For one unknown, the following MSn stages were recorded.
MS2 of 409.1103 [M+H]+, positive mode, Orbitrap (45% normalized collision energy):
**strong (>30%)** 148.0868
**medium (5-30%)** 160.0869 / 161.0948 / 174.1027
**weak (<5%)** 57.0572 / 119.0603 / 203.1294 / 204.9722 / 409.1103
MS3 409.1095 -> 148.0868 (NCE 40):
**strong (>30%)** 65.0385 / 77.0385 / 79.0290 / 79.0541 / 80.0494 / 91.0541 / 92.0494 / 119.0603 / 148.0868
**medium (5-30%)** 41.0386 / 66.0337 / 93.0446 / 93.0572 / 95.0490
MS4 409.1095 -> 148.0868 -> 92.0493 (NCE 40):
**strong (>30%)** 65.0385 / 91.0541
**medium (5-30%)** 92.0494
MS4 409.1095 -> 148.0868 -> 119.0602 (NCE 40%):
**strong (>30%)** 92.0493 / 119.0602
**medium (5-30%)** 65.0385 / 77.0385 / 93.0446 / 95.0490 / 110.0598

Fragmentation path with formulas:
C18H22ClN4O3S+ -(C10H12ClNO3S)-> C8H10N3+ -(C2H4N2)-> C6H6N+
C18H22ClN4O3S+ -(C10H12ClNO3S)-> C8H10N3+ -(CH3N)-> C7H7N2+
1. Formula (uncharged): C18H21ClN4O3S
2. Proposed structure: n1nc(N2CC(N(C)S(=O)(=O)c3ccc(OC)c(Cl)c3)C2)ccc1C1CC1
